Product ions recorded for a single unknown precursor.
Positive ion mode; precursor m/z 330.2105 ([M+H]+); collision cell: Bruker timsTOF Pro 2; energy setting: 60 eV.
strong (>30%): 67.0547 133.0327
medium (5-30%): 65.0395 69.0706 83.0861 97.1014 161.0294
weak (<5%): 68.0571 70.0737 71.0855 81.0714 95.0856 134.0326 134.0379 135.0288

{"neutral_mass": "329.2025", "formula": "C17H31NO3S", "smiles": "CCC(C)(C)C1CCC(NC(=O)C2CCS(=O)(=O)CC2)CC1"}
